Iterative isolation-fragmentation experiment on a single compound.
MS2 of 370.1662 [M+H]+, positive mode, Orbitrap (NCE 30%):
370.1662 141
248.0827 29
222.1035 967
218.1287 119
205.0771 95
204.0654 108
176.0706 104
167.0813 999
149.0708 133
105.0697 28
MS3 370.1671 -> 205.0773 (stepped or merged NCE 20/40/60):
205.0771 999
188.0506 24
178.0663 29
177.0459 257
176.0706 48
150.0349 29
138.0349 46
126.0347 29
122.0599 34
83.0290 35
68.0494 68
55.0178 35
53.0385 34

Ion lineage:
C19H21FN5O2+ -(C8H11N3O)-> C11H10FN2O+
1. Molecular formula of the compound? C19H20FN5O2
2. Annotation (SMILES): Fc1cccc2oc(NC3CCN(C(=O)c4n[nH]c5c4CCCC5)C3)nc12
